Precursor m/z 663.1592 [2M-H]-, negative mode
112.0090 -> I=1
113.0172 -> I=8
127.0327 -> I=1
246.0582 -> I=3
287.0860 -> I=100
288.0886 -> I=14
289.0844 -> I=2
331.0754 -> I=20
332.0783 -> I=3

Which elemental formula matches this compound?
C16H16N2O4S
Q: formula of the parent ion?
C32H31N4O8S2-
Note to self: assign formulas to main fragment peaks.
287.0860 C15H15N2O2S-; 113.0172 C4H5N2S-
What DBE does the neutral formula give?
10
Suggested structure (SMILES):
COc1ccccc1C1CC1C(=O)NCc1nc(C(=O)O)cs1
Instrument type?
Bruker timsTOF Pro 2
Collision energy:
40 eV
Collision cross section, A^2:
243.2
